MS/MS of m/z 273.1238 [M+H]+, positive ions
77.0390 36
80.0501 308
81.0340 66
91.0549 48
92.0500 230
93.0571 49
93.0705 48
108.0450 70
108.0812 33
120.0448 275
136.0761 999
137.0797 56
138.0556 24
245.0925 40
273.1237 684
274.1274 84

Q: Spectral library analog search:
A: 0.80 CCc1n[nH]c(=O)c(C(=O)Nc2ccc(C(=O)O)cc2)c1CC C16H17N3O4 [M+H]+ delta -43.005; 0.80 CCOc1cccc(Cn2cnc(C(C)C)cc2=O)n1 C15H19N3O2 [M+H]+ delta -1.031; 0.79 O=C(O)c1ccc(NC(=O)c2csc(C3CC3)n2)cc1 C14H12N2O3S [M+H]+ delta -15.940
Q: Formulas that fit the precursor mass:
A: C15H16N2O3 (+1.6 ppm), C11H20F3O2P (+4.5 ppm), C10H22FO5P (-8.7 ppm), C8H21FN4OS2 (+9.0 ppm); 27 CHNOPSFCl formulas within 10 ppm
Q: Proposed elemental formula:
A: C15H16N2O3
Q: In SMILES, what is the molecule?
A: CCOc1cccc(COC(=O)c2cncc(C)c2)n1
Q: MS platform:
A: Bruker timsTOF Pro 2
Q: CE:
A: 20/40/60 eV combined
Q: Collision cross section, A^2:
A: 166.3
